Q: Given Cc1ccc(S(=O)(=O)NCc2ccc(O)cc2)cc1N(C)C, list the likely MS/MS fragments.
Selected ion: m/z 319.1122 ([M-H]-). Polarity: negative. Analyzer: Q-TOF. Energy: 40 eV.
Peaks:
63.962 0.207 "O2S-", 64.970 0.237 "HO2S-", 93.035 0.194 "C6H5O-", 118.029 0.860, 118.033 0.242, 120.045 0.251 "C7H6NO-"
136.077 0.267, 150.091 0.216, 184.044 0.681 "C8H10NO2S-", 198.060 1.000 "C9H12NO2S-", 303.082 0.626, 319.110 0.266 "C16H19N2O3S-"
CCS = 180.2
